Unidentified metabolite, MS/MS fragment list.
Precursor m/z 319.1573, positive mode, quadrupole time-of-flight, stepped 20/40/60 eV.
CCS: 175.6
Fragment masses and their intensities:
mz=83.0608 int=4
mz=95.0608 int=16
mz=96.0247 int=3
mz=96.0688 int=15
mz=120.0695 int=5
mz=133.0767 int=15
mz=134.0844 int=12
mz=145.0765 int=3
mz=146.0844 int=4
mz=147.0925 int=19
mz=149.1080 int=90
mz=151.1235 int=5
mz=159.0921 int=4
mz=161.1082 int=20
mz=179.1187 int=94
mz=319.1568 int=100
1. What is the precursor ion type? [M+H]+
2. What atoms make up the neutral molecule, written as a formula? C16H19FN4O2
3. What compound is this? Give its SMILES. Cn1ccnc1C(NC(=O)c1ccc(F)cn1)C1CCOCC1
